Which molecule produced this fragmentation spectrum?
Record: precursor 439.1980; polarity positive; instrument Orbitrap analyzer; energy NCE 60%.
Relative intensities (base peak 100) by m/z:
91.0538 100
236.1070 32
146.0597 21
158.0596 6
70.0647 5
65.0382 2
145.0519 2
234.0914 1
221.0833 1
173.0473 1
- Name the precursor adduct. [M+H]+
- What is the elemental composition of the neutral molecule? C23H26N4O5
- Substance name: EiM08-12174
- Please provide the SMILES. C(=O)(O)C(CCCNC(N)=O)NC(=O)Cn1ccc2ccc(OCc3ccccc3)cc21
